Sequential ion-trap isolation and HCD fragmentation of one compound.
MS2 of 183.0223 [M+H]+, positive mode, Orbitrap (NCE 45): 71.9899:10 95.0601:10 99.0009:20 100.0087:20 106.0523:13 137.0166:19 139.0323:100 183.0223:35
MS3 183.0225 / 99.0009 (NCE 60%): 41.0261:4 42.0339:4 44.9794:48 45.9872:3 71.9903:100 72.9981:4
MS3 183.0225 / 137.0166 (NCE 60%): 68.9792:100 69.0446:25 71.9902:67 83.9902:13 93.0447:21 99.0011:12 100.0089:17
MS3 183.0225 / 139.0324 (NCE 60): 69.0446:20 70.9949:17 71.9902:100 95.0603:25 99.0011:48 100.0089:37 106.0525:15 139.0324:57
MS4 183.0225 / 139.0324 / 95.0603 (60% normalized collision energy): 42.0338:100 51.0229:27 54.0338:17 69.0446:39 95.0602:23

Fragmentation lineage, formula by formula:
C7H7N2O2S+, minus CH2O2 gives C6H5N2S+
C7H7N2O2S+, minus CO2 gives C6H7N2S+, minus CS gives C5H7N2+
1. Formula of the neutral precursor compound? C7H6N2O2S
2. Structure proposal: Cc1c(C(=O)O)sc2nccn12
